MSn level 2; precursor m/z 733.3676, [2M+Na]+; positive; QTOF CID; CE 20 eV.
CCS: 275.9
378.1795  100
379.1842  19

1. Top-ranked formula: C20H25N3O3
2. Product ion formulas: 378.1795 C20H25N3NaO3+
